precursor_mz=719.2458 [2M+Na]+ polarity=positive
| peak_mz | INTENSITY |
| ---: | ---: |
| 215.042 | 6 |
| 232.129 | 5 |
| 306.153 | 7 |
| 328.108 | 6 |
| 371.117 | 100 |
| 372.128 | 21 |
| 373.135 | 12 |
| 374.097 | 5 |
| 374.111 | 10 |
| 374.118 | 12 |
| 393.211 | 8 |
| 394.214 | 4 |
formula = C18H18F2N2O3
rdbe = 10
smiles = COc1cc(C(=O)N2CC(O)CC2c2cc(F)ccc2F)cc(C)n1
instrument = Bruker timsTOF Pro 2
collision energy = 40 eV
ccs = 261.8
